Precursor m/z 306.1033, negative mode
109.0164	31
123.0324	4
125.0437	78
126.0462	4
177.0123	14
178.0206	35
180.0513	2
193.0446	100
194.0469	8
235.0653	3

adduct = [M-H]-
formula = C13H17N5O2S
precursor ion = C13H16N5O2S-
fragments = 235.0653 C10H11N4OS-; 125.0437 C7H9S-; 123.0324 C4H3N4O-; 109.0164 C3HN4O-
groups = amide, thiophene
smiles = c1(C(C)C)ccc(C(=O)Nc2ncn(CC(=O)NC)n2)s1
instrument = Bruker timsTOF Pro 2
collision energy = 40 eV
ccs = 178.2
